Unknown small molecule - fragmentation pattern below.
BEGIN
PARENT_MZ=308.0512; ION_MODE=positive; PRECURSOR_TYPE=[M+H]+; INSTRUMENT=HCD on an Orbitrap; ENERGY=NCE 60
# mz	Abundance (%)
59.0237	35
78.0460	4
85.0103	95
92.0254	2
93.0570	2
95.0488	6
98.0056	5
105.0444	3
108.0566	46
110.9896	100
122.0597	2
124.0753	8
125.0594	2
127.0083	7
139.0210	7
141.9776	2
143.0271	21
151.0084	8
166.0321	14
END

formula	C13H13N3O2S2
smiles	COc1ccc(NC(=S)NNC(=O)c2cccs2)cc1
